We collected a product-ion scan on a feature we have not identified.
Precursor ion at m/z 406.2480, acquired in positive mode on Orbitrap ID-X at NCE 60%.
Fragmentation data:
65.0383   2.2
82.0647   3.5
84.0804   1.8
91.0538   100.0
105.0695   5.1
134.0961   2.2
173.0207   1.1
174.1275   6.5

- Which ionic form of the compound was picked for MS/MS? [M+H]+
- Neutral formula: C25H31N3O2
- Candidate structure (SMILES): c1ccccc1CN1CCC(NC(=O)C2CC(=O)N(CCc3ccccc3)C2)CC1
- State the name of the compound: N-(1-BENZYLPIPERIDIN-4-YL)-5-OXO-1-(2-PHENYLETHYL)PYRROLIDINE-3-CARBOXAMIDE
